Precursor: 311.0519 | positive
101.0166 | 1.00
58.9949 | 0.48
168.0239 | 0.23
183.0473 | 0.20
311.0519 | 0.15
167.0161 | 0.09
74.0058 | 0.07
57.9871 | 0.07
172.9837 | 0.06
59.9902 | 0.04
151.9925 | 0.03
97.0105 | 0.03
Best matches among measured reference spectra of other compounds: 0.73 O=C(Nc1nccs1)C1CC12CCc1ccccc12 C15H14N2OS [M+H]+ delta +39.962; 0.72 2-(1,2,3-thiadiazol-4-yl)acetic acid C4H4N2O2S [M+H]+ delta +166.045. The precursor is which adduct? [M+H]+. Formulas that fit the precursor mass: C13H14N2O3S2 (+0.1 ppm), C11H14ClF2N2O2P (-1.0 ppm), C18H8F2O3 (+1.5 ppm), C10H15O9P (-2.4 ppm), C11H15ClO8 (-3.0 ppm); 41 CHNOPSFCl formulas within 5 ppm. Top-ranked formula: C13H14N2O3S2. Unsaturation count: 8. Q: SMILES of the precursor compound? COc1cccc(SCC(=O)Nc2nccs2)c1OC. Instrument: Orbitrap ID-X, MSn scans merged into one pseudo-MS2. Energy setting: NCE 20/30/40/60 merged.
